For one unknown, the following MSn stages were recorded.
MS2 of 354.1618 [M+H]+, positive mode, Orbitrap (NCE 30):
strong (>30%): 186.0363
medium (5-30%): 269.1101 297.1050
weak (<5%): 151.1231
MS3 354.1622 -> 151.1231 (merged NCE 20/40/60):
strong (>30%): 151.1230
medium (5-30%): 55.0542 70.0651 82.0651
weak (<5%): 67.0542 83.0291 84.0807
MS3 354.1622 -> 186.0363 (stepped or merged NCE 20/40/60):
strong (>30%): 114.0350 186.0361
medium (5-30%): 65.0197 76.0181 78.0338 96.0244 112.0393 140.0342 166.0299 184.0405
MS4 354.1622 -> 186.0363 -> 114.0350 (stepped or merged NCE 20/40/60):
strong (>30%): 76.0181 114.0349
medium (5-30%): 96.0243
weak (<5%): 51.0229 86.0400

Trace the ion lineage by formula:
C17H22F2N3O3+ -(C8H7F2NO3)-> C9H15N2+
C17H22F2N3O3+ -(C9H16N2O)-> C8H6F2NO2+
Which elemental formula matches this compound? C17H21F2N3O3. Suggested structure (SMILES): O=C(NC1CC1)C1CCCN(C(=O)c2cccnc2OCC(F)F)C1.
